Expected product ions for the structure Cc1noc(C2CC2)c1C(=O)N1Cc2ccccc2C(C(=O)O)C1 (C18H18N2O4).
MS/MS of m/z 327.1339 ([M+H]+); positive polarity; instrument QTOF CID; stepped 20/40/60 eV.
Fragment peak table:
+++ > 30 %: m/z 150.0553 [C8H8NO2+]
++ 5–30 %: m/z 327.1349 [C18H19N2O4+] 281.1285 [C17H17N2O2+] 132.0811 [C9H10N+] 122.0601 [C7H8NO+] 82.0290 [C4H4NO+] 69.0338
+ ≤ 5 %: m/z 130.0653 [C9H8N+] 94.0654 [C6H8N+]
CCS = 173.9
